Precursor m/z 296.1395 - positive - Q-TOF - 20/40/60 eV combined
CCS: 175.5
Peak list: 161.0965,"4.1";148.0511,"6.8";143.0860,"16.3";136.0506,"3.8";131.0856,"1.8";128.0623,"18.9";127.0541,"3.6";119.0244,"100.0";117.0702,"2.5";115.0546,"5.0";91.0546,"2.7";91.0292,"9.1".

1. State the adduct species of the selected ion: [M+H]+
2. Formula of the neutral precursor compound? C17H17N3O2
3. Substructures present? amide; nitrile; benzene ring
4. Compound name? 5-cyano-N-{[(2R,3S)-2-phenyloxolan-3-yl]methyl}-1H-pyrrole-3-carboxamide
5. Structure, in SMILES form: N#Cc1cc(C(=O)NCC2CCOC2c2ccccc2)c[nH]1
